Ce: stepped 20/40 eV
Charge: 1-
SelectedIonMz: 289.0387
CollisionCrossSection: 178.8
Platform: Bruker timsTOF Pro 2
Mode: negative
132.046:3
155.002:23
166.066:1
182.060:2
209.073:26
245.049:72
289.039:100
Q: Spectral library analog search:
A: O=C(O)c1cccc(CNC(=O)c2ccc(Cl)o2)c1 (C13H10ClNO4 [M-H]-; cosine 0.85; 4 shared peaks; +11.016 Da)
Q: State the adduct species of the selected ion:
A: [M-H]-
Q: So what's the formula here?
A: C14H11ClN2O3
Q: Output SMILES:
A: O=C(O)c1cccc(CNC(=O)c2ccc(Cl)cn2)c1
